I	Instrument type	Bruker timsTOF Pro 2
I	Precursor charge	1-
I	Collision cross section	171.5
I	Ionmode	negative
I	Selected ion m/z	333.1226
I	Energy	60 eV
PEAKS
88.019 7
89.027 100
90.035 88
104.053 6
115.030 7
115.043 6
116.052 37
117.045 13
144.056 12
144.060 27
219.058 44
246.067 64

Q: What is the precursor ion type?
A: [M-H]-
Q: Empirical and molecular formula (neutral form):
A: C16H14N8O
Q: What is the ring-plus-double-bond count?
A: 14
Q: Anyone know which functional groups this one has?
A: amide; benzene ring
Q: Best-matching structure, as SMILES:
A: Cn1nnc2cc(C(=O)Nc3ccc(Cc4nnn[nH]4)cc3)ccc21
